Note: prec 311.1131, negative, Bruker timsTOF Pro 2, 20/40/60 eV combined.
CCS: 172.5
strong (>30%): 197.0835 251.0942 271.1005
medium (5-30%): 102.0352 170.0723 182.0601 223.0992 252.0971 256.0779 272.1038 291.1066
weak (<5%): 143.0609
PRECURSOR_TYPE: [M-H]-
Neutral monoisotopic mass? 312.1198
Parent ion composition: C14H14F3N4O-
Key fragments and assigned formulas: 291.1066 C14H13F2N4O-, 271.1005 C14H12FN4O-, 251.0942 C14H11N4O-, 223.0992 C13H11N4-, 197.0835 C11H9N4-
Assignment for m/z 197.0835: C11H9N4-
List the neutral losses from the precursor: FH (hydrogen fluoride) to 291.1066
Predicted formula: C14H15F3N4O
How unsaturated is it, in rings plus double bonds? 8
Notes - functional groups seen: amide, aniline nitrogen, benzene ring, pyrazole, trifluoromethyl
Annotation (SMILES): Cn1cc(Nc2cccc(NC(=O)CCC(F)(F)F)c2)cn1
